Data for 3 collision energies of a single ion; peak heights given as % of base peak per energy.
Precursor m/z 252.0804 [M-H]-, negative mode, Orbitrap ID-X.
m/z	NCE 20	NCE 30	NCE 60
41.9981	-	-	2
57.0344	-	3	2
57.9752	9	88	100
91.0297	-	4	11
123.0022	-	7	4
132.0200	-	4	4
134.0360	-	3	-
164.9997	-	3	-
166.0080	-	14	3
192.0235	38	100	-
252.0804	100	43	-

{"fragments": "192.0235 C8H6N3OS-, 166.0080 C6H4N3OS-", "formula": "C11H15N3O2S", "class": "Organoheterocyclic compounds > Pyrrolopyrimidines", "smiles": "CC(C)OCCn1c(=S)[nH]c(=O)c2[nH]ccc21", "name": "Verdiperstat"}
